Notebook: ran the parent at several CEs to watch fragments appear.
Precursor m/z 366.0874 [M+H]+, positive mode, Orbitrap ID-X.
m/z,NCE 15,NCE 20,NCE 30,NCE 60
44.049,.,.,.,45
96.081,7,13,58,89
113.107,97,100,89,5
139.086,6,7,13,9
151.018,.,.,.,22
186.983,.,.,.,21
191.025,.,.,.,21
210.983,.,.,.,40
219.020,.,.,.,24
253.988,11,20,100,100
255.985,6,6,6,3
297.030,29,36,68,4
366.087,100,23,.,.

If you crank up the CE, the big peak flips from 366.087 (C16H18Cl2N5O+) to 253.988 (C10H6Cl2N3O+).
FRAGMENTS	297.030 C12H11Cl2N4O+, 253.988 C10H6Cl2N3O+, 210.983 C9H5Cl2N2+, 139.086 C7H11N2O+, 113.107 C6H13N2+, 96.081 C6H10N+, 44.049 C2H6N+
FORMULA	C16H17Cl2N5O
SMILES	O=C(NCCN1CC=CC1)Nc1ccn(-c2ccc(Cl)cc2Cl)n1
